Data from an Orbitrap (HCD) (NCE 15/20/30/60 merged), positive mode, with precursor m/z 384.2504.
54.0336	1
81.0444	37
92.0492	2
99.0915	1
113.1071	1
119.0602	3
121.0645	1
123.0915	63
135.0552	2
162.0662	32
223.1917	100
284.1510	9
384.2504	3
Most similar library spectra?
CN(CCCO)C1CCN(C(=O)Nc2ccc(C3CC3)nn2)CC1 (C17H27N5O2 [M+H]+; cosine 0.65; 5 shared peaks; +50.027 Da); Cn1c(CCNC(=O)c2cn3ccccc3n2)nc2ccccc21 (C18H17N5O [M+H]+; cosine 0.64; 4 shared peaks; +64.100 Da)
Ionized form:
[M+H]+
So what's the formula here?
C20H29N7O
Anyone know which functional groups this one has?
tertiary amine; urea; pyrazole
Q: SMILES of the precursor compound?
CCCn1cc(CN2CCCN(C(=O)Nc3ccc(C4CC4)nn3)CC2)cn1
